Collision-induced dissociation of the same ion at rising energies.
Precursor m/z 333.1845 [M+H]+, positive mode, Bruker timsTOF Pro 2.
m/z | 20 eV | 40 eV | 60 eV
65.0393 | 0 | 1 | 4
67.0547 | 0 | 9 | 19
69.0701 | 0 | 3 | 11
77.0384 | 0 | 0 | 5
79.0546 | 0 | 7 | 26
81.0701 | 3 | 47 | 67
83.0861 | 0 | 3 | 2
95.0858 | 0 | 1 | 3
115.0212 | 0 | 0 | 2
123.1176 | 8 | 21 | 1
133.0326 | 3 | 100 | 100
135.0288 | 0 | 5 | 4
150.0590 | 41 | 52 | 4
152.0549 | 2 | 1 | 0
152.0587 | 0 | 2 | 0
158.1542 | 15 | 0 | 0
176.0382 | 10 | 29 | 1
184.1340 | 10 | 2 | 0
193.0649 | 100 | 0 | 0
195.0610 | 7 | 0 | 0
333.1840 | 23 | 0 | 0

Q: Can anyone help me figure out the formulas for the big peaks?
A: 184.1340 C10H18NO2+; 176.0382 C6H10NO3S+; 158.1542 C9H20NO+; 150.0590 C5H12NO2S+; 133.0326 C5H9O2S+; 123.1176 C9H15+; 81.0701 C6H9+; 79.0546 C6H7+
Q: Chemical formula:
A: C15H28N2O4S
Q: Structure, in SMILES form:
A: C1(C(C)(CO)NC(=O)NCC2CCS(=O)(=O)C2)CCCCC1
